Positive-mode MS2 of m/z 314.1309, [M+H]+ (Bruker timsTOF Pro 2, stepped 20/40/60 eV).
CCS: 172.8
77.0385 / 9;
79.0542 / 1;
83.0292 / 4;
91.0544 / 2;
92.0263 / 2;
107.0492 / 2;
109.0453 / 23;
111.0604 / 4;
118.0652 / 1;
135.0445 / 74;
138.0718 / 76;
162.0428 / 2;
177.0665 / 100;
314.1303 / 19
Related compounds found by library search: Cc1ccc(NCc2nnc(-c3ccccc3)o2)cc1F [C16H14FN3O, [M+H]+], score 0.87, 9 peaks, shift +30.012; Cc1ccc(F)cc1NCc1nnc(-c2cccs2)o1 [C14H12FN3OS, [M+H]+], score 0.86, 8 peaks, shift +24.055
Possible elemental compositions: C18H20NO2P (+1.5 ppm), C17H16FN3O2 (+3.1 ppm), C15H24NO2PS (-9.3 ppm), C22H16FN (-9.8 ppm); 37 CHNOPSFCl formulas within 10 ppm
Formula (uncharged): C17H16FN3O2
Fragmentation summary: 177.0665 C9H9N2O2+, 138.0718 C8H9FN+, 109.0453 C7H6F+
Name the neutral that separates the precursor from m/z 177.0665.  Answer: C8H8FN
Q: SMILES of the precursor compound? COc1ccccc1-c1nnc(CNc2cccc(F)c2C)o1
